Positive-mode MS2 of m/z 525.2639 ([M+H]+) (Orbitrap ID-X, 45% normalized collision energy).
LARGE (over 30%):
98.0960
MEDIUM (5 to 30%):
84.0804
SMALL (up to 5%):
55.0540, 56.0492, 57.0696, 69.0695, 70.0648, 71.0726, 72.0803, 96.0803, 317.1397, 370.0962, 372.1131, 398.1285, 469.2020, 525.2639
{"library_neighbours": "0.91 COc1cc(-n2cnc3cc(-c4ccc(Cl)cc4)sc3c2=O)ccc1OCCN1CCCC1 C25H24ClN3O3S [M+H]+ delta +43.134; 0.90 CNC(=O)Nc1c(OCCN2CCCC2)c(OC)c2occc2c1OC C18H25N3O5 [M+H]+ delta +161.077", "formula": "C27H36N6O3S", "fragments": "98.0960 C6H12N+; 84.0804 C5H10N+; 71.0726 C4H9N+; 70.0648 C4H8N+; 56.0492 C3H6N+", "diagnostic_ions": "70.0648 = pyrrolinium (proline/pyrrolidine immonium)", "class": "Benzene and substituted derivatives / Benzenesulfonamides", "name": "Fedratinib", "smiles": "Cc1cnc(Nc2ccc(OCCN3CCCC3)cc2)nc1Nc1cccc(S(=O)(=O)NC(C)(C)C)c1"}
